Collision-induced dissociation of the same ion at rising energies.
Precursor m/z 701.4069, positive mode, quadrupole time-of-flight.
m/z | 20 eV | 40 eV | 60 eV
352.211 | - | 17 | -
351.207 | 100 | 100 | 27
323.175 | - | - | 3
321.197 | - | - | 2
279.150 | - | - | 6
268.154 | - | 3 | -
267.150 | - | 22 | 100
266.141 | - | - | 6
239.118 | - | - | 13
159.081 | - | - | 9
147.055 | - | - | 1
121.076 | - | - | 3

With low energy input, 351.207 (C22H27N2O2+) is the prominent product ion; with high energy input, 267.150 (C17H19N2O+) is.
1. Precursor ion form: [2M+H]+
2. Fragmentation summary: 351.207 C22H27N2O2+, 267.150 C17H19N2O+, 239.118 C15H15N2O+
3. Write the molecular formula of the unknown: C22H26N2O2
4. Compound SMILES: O=C(Nc1ccc(NC2CCOCC2)cc1)c1ccc(C2CCC2)cc1
